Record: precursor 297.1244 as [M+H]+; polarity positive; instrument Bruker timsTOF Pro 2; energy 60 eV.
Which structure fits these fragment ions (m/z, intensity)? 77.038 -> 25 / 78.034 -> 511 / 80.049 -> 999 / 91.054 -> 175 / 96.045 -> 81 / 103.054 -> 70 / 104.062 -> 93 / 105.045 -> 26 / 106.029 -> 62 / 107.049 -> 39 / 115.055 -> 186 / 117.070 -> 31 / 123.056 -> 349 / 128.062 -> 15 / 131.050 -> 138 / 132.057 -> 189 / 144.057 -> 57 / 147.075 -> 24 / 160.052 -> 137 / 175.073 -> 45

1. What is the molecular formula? C17H16N2O3
2. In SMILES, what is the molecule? COc1cccc2cc(C(C)NC(=O)c3cccnc3)oc12
3. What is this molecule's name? N-[1-(7-methoxy-1-benzofuran-2-yl)ethyl]pyridine-3-carboxamide
